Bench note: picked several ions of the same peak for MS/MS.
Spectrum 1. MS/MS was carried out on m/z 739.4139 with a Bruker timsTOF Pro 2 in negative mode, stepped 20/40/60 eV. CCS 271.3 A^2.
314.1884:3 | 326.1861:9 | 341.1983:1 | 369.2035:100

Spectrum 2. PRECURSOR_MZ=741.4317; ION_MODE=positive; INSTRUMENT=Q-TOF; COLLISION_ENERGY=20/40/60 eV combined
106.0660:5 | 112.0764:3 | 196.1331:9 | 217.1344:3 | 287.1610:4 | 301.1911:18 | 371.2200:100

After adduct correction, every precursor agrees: 370.2106 from 739.4139 as [2M-H]-, 370.2122 from 741.4317 as [2M+H]+.
Q: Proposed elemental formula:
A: C19H26N6O2
Q: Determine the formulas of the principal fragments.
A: from the [2M+H]+ precursor, 371.2200 C19H27N6O2+, 301.1911 C18H25N2O2+, 287.1610 C14H19N6O+, 196.1331 C11H18NO2+, 106.0660 C7H8N+
Q: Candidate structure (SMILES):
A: CC(C)(C)C(=O)N1CCC(C(=O)Nc2ccc(Cc3nnn[nH]3)cc2)CC1
Q: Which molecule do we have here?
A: 1-(2,2-dimethylpropanoyl)-N-{4-[(1H-1,2,3,4-tetrazol-5-yl)methyl]phenyl}piperidine-4-carboxamide
